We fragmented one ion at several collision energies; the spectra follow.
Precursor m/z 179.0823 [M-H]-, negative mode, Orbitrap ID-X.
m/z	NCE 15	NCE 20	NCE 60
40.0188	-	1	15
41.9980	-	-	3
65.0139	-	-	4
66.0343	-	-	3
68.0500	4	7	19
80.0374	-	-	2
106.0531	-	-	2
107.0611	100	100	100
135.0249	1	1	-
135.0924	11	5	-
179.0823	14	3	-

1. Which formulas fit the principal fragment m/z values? 135.0924 C8H11N2-; 107.0611 C6H7N2-
2. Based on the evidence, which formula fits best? C9H12N2O2
3. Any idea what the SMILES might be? CCn1nc(C2CC2)cc1C(=O)O
